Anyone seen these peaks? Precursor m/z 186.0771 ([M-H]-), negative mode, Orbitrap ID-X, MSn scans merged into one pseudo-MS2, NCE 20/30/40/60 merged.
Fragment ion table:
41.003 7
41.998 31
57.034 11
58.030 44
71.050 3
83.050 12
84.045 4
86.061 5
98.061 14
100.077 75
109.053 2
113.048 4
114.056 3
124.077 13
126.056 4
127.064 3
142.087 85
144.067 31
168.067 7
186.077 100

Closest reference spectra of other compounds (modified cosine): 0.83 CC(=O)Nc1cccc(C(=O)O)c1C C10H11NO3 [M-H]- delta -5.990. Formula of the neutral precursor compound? C8H13NO4. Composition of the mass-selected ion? C8H12NO4-. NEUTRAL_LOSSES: CO2 (carbon dioxide) to 142.087. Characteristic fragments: 41.998 = cyanate. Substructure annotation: carboxylic acid; amide; ketone. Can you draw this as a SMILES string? CC(=O)NC(C)C(=O)CCC(=O)O. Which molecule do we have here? Alaremycin 2.
